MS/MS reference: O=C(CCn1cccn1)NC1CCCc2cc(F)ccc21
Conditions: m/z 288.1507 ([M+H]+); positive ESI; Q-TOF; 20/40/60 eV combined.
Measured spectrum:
dominant, above 30% of base peak at m/z 109.045 [C7H6F+], 149.077 [C10H10F+].
intermediate, 5-30% at m/z 123.056 [C6H7N2O+], 134.053 [C9H7F+], 140.082 [C6H10N3O+].
minor, below 5% at m/z 129.070 [C10H9+], 133.045 [C9H6F+], 147.061 [C10H8F+].
CCS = 170.9
